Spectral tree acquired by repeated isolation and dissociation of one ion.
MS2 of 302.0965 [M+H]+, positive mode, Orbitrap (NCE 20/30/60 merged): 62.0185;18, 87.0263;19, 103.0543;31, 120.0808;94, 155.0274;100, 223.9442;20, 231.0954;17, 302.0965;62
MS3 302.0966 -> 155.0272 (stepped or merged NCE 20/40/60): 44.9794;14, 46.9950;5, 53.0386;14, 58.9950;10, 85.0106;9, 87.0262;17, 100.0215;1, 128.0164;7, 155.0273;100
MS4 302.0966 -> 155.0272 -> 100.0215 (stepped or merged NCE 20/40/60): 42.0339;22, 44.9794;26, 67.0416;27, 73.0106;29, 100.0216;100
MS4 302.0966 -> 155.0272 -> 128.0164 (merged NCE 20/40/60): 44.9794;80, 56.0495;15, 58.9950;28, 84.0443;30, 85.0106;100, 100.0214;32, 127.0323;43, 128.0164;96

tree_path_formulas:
C15H16N3O2S+ -(C9H9NO)-> C6H7N2OS+ -(C2HNO)-> C4H6NS+
C15H16N3O2S+ -(C9H9NO)-> C6H7N2OS+ -(CHN)-> C5H6NOS+
Question: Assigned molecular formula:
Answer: C15H15N3O2S
Question: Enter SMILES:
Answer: C1(=O)N(c2nc(C)c(C)s2)C(=O)NC1(C)c1ccccc1
